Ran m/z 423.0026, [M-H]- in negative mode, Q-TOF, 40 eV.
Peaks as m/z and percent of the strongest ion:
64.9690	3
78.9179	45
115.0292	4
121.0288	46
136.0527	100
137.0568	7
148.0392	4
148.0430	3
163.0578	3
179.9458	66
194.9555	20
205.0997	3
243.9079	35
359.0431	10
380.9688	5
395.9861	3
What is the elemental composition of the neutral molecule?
C17H17BrN2O4S
Structural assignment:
COc1ccc(CCNS(=O)(=O)c2cccc(Br)c2C#N)cc1OC
